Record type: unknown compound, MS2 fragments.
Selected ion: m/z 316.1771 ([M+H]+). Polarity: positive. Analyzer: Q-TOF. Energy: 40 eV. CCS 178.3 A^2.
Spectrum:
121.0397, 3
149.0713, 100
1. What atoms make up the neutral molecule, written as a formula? C16H21N5O2
2. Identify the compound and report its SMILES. Cc1noc(C2CCN(C(=O)c3cnn4c3CCCC4)CC2)n1
3. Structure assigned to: 4-(3-methyl-1,2,4-oxadiazol-5-yl)-1-{4H,5H,6H,7H-pyrazolo[1,5-a]pyridine-3-carbonyl}piperidine
